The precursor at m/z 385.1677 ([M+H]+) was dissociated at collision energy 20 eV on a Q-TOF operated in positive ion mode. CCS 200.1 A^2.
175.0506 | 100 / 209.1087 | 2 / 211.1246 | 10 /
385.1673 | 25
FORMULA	C20H21FN4O3
SMILES	COc1cc(F)ccc1N1CCN(C(=O)c2ccc3[nH]c(=O)n(C)c3c2)CC1
